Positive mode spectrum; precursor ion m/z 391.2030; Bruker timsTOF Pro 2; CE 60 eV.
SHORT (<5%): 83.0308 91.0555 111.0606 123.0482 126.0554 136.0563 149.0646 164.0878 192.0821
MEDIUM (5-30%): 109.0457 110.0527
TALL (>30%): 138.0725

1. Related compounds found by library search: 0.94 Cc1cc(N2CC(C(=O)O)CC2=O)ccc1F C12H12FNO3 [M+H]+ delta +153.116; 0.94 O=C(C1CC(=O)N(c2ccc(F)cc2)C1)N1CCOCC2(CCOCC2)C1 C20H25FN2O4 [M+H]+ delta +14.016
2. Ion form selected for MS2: [M+H]+
3. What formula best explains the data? C21H27FN2O4
4. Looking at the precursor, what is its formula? C21H28FN2O4+
5. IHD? 9
6. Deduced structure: Cc1ccc(N2CC(C(=O)N3CCOCC4(CCOCC4)C3)CC2=O)cc1F
